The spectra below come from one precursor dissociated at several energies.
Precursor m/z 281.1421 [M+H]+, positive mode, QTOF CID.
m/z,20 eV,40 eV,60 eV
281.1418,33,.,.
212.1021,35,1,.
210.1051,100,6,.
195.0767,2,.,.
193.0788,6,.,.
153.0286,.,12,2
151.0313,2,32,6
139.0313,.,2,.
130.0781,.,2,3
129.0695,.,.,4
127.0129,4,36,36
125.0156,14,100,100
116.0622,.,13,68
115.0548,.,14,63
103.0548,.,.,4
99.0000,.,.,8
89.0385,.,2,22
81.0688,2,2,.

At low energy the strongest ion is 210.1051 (C12H17ClN+), but at high energy 125.0156 (C7H6Cl+) outgrows it.
Determine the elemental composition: C15H21ClN2O
Connectivity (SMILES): CC(N)C(=O)N1CCCCCC1c1ccc(Cl)cc1
